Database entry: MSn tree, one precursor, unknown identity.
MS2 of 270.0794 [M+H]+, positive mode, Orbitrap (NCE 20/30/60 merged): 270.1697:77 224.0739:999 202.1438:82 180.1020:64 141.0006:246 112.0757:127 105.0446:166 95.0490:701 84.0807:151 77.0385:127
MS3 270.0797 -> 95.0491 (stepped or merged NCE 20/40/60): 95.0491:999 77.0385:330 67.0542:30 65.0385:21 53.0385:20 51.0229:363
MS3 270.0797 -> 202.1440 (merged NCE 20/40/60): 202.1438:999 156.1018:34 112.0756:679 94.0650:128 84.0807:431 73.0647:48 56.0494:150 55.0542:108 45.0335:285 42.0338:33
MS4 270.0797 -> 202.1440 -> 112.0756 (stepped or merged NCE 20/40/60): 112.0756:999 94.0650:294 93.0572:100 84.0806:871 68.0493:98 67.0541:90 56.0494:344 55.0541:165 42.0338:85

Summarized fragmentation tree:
C12H16NO4S+ -(C6H9NO3S)-> C6H7O+
Question: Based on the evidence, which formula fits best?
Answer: C12H15NO4S
Question: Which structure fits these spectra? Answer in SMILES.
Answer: O=C(O)C1CCCCN1S(=O)(=O)c1ccccc1
